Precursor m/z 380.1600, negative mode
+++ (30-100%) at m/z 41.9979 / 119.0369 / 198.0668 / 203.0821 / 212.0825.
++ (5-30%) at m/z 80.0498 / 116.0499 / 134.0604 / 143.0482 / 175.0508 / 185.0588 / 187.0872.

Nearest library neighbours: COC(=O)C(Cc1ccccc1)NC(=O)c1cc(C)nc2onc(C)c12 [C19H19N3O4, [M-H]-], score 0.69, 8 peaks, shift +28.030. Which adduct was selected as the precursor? [M-H]-. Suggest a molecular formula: C21H23N3O4. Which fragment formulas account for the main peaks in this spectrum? 212.0825 C12H10N3O-, 203.0821 C11H11N2O2-, 198.0668 C11H8N3O-, 185.0588 C10H7N3O-, 41.9979 CNO-. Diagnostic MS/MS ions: 41.9979 = cyanate. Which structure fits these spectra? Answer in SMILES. COC(=O)C(Cc1ccccc1)NC(=O)c1cc(C(C)C)nc2onc(C)c12. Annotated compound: EiM08-20111. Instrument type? Orbitrap ID-X. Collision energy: NCE 60%.
